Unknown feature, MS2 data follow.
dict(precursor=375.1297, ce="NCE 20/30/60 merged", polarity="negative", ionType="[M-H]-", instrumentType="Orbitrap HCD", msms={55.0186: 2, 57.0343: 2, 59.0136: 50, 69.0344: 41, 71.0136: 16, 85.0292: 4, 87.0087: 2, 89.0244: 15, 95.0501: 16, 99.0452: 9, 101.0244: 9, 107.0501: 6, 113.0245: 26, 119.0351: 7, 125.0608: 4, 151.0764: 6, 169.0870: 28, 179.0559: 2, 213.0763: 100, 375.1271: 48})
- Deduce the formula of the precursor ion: C16H23O10-
- Which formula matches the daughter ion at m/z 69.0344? C4H5O-
- Formula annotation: C16H24O10
- Into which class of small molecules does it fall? Terpene glycosides
- Which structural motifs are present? carboxylic acid, alcohol, glycoside
- Candidate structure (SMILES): CC1C(O)CC2C(C(=O)O)=COC(OC3OC(CO)C(O)C(O)C3O)C21
- Name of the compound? Loganic acid
